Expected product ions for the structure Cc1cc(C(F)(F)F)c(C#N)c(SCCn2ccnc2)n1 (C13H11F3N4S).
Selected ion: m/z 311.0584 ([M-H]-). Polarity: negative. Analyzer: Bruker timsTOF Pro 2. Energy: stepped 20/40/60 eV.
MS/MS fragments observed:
67.0292 62
138.0149 27
165.0570 22
183.0176 83
185.0302 29
185.0344 40
214.9891 37
217.0047 970
217.0446 24
241.0049 21
243.0214 999
311.0588 385
Collision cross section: 162.9
